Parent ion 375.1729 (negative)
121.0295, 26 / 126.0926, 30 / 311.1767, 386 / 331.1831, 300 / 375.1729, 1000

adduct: [M-H]-
formula: C20H25FN2O4
fragments: 331.1831 C19H24FN2O2-, 311.1767 C19H23N2O2-
smiles: O=C(O)c1ccc(C(=O)N2CCC(NC(=O)C3CCCCC3)CC2)c(F)c1
instrument: Orbitrap ID-X
collision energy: NCE 20%
